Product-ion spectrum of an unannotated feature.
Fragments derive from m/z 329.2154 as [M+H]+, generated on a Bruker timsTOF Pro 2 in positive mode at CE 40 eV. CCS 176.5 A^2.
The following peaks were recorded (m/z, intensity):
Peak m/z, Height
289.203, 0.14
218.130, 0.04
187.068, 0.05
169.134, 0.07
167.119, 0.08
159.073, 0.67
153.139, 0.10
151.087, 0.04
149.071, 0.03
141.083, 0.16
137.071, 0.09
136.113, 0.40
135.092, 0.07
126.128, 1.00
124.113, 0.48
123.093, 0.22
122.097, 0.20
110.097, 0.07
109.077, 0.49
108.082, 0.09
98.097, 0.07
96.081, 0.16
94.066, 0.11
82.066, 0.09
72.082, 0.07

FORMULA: C16H26F2N4O
SMILES: C(=O)(Cc1c(C)nn(C(F)F)c1C)NCC1CCN(CC)CC1
